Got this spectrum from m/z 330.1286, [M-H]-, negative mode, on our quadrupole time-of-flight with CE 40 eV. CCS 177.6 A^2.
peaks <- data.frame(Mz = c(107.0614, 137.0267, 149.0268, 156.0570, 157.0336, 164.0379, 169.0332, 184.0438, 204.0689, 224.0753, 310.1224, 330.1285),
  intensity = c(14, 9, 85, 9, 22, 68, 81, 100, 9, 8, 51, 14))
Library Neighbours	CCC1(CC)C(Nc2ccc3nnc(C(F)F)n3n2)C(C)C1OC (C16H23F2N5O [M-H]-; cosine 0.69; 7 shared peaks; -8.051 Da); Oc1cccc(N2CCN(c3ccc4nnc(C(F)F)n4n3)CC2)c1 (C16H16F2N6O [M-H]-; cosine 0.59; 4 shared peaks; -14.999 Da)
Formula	C15H15F2N7
Groups	pyridine, pyrrolidine
Name	N-[3-(difluoromethyl)-[1,2,4]triazolo[4,3-b]pyridazin-6-yl]-1-(pyridin-2-yl)pyrrolidin-3-amine
Smiles	FC(F)c1nnc2ccc(NC3CCN(c4ccccn4)C3)nn12
